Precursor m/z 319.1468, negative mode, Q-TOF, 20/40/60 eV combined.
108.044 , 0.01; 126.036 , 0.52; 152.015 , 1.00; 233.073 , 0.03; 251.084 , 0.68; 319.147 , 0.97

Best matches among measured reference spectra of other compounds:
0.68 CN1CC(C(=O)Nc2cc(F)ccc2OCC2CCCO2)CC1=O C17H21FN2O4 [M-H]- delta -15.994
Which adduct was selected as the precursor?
[M-H]-
Which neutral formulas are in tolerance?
C19H25ClO2 (-0.7 ppm), C17H21FN2O3 (+1.4 ppm), C15H18F2N6 (-6.3 ppm), C10H24N8S2 (-7.7 ppm), C13H17FN8O (+9.8 ppm); 34 CHNOPSFCl formulas within 10 ppm
What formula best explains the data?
C17H21FN2O3
Groups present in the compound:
amide, lactam, benzene ring, aryl fluoride
Structure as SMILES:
c1cc(NC(=O)C2CCCC(=O)N2)c(OC2CCCC2)cc1F
